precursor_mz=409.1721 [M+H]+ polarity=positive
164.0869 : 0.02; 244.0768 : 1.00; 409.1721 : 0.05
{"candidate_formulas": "C24H22F2N2O2 (-0.3 ppm), C11H30ClN6O6P (-1.2 ppm), C16H26F2N4O4S (+1.3 ppm), C14H31F2N2O5PS (-2.7 ppm), C13H24F4N4O6 (+4.0 ppm); 75 CHNOPSFCl formulas within 5 ppm", "formula": "C24H22F2N2O2", "precursor_ion": "C24H23F2N2O2+", "fragments": "244.0768 C14H11FNO2+", "rdbe": "14", "groups": "amide, tertiary amine, benzene ring, pyrrolidine, aryl fluoride", "smiles": "c1c(C(N)=O)ccc(Oc2ccc(CN3CCCC3c3cccc(F)c3)cc2)c1F", "instrument": "Orbitrap ID-X", "collision_energy": "NCE 20"}
